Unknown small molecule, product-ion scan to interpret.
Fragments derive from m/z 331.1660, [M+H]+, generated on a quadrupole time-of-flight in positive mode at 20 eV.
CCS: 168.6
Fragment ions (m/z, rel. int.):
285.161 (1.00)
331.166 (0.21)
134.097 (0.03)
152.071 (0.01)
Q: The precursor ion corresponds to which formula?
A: C18H23N2O4+
Q: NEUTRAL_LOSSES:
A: CH2O2 (formic acid (or H2O + CO)) to 285.161
Q: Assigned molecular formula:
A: C18H22N2O4
Q: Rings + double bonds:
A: 9
Q: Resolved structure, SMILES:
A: Cc1noc(C)c1CCC(=O)Nc1ccc(C(C)(C)C(=O)O)cc1
